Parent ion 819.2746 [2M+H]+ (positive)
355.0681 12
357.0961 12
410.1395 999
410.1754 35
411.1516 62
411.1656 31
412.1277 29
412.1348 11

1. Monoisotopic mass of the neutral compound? 409.1321
2. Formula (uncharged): C19H19N7O2S
3. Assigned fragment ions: 410.1395 C19H20N7O2S+
4. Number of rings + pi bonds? 14
5. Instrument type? Bruker timsTOF Pro 2
6. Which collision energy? stepped 20/40/60 eV
7. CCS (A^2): 264.9
